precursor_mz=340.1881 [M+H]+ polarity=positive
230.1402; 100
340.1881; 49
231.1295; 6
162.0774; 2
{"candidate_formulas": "C17H21N7O (+0.2 ppm), C15H30ClNO5 (-1.3 ppm), C16H25F4NO2 (-3.9 ppm); 18 CHNOPSFCl formulas within 5 ppm", "formula": "C17H21N7O", "groups": "piperidine, pyrimidine", "smiles": "Cc1cc(OCC2CCN(c3cc(C)nc4ncnn34)CC2)ncn1", "instrument": "Orbitrap ID-X", "collision_energy": "NCE 20%"}
